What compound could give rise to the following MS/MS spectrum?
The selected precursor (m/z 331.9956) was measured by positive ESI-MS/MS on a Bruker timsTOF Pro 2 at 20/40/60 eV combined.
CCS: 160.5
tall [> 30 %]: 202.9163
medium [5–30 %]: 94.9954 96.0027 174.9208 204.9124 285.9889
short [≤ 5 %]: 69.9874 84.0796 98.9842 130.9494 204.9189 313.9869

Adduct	[M+H]+
Formula	C12H14BrNO3S
Smiles	Cc1sc(C(=O)N2CCCCC2C(=O)O)cc1Br
